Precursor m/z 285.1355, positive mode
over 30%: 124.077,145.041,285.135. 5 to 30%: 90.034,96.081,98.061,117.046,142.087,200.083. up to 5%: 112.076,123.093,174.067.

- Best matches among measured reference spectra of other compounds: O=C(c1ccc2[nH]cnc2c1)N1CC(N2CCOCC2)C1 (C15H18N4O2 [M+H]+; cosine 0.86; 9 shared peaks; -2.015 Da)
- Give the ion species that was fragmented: [M+H]+
- What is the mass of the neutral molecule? 284.1273
- Which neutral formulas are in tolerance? C15H16N4O2 (+3.2 ppm), C12H20ClF3N2 (+5.3 ppm), C14H20O6 (+7.9 ppm); 26 CHNOPSFCl formulas within 10 ppm
- Formula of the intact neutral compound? C15H16N4O2
- Annotated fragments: 200.083 C11H10N3O+; 145.041 C8H5N2O+; 124.077 C7H10NO+; 117.046 C7H5N2+; 98.061 C5H8NO+; 96.081 C6H10N+; 90.034 C6H4N+
- Predicted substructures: amide, lactam, benzene ring, pyrazole
- Deduced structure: O=C(c1cccc2cn[nH]c12)N1CC(N2CCCC2=O)C1
- Which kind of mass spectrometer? Bruker timsTOF Pro 2
- Which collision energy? stepped 20/40/60 eV
